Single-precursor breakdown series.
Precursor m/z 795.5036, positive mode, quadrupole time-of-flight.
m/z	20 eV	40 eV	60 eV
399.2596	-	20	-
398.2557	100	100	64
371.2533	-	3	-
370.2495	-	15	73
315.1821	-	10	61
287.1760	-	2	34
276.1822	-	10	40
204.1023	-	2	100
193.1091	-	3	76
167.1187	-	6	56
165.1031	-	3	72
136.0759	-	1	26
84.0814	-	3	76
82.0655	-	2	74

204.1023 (C12H14NO2+) becomes the base peak at high energy, while 398.2557 (C22H32N5O2+) holds that role at low energy.
Q: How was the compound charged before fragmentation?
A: [2M+H]+
Q: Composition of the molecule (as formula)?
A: C22H31N5O2
Q: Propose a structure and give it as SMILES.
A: Cc1cccc(C)c1OC1CCN(C(=O)c2nnn(C3CCNCC3)c2C)CC1
Q: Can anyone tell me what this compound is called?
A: 4-{4-[4-(2,6-dimethylphenoxy)piperidine-1-carbonyl]-5-methyl-1H-1,2,3-triazol-1-yl}piperidine
